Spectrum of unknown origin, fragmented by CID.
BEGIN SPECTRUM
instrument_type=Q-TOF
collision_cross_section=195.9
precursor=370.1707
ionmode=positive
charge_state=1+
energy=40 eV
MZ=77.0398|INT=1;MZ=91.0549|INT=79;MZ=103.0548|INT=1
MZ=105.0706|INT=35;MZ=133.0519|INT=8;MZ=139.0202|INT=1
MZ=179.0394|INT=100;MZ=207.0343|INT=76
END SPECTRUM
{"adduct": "[M+H]+", "formula": "C19H23N5OS", "smiles": "CC(C)CC(NC(=O)CSc1ncnc2c1cnn2C)c1ccccc1"}
